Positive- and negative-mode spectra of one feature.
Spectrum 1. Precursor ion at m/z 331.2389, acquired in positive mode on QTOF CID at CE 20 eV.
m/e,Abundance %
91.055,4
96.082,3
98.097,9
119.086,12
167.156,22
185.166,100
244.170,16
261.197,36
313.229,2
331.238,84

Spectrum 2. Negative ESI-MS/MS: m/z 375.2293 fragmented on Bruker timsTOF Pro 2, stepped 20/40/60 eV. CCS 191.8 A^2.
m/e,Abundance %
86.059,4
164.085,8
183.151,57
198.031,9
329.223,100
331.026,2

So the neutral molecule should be 330.2316 from 331.2389 as [M+H]+; 330.2311 from 375.2293 as [M+HCOO]-.
{"formula": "C20H30N2O2", "fragments": "from the [M+HCOO]- precursor, 329.223 C20H29N2O2-, 183.151 C10H19N2O-, 86.059 C4H8NO-", "smiles": "CCCC(=O)NCC1CCCN(C(=O)C(CC)c2ccccc2)C1"}
